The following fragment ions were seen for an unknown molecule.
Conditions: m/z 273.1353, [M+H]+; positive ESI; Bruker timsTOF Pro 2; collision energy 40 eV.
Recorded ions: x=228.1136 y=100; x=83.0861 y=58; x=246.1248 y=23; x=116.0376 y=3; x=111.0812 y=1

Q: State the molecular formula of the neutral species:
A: C14H16N4O2
Q: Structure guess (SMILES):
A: NC(=O)c1ccc(-c2noc(C3CCCCC3)n2)cn1
